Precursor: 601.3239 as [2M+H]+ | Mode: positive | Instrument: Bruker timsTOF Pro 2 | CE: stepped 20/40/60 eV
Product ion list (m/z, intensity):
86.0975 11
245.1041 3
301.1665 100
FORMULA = C16H20N4O2
FRAGMENTS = 301.1665 C16H21N4O2+, 86.0975 C5H12N+
SMILES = CC(C)CN1CC(C(=O)NCc2cncc(C#N)c2)CC1=O
NAME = N-[(5-cyanopyridin-3-yl)methyl]-1-(2-methylpropyl)-5-oxopyrrolidine-3-carboxamide
